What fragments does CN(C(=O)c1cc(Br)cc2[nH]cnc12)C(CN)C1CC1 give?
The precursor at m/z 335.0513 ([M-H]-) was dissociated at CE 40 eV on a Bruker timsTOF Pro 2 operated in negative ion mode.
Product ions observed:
strong (>30%): 335.0504 194.9559 78.9186
medium (5-30%): 278.9889 250.9700 193.9481
weak (<5%): 293.0037 289.9916
Ion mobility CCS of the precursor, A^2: 171.2
